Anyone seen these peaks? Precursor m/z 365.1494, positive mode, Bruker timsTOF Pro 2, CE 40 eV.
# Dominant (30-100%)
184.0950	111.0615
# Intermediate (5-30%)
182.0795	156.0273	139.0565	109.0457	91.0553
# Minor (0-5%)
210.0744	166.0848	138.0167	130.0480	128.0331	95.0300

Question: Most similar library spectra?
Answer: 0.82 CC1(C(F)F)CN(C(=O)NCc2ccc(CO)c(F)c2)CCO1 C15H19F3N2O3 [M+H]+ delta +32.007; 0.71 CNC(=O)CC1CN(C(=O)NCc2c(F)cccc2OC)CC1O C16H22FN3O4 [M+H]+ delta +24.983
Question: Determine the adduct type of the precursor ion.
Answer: [M+H]+
Question: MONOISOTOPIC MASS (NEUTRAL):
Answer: 364.1410
Question: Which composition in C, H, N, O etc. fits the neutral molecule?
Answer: C16H20F4N2O3
Question: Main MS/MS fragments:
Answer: 184.0950 C7H13F3NO+, 182.0795 C7H11F3NO+, 156.0273 C4H5F3NO2+
Question: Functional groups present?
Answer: alcohol, urea, benzene ring, morpholine, trifluoromethyl, aryl fluoride
Question: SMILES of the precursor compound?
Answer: CC1(C)CN(C(=O)NCc2ccc(CO)c(F)c2)CC(C(F)(F)F)O1
